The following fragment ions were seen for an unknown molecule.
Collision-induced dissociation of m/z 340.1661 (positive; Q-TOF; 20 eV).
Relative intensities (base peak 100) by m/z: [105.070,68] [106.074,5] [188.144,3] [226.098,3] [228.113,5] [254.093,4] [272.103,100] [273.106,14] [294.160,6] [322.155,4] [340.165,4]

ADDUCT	[M+H]+
NEUTRAL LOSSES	CH2O2 (formic acid (or H2O + CO)) to 294.160
FORMULA	C19H21N3O3
SMILES	O=C(O)c1cnc(C(=O)N(CCc2ccccc2)C2CCCC2)cn1
